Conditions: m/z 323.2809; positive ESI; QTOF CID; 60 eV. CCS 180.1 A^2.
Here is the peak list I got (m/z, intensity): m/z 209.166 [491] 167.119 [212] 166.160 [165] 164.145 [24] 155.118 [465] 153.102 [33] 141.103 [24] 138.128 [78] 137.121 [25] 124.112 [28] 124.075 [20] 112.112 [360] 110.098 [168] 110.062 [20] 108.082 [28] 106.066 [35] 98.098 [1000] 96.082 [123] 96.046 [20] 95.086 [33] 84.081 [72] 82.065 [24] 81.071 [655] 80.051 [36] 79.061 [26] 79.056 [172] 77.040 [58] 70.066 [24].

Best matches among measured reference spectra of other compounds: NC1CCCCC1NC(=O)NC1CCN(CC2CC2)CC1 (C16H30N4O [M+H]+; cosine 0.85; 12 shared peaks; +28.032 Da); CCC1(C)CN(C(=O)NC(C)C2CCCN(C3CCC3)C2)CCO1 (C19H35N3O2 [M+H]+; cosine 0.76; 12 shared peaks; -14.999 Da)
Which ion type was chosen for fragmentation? [M+H]+
Assigned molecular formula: C18H34N4O
Structure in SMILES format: CC(NC(=O)NC1CCCCC1N)C1CCCN(C2CCC2)C1
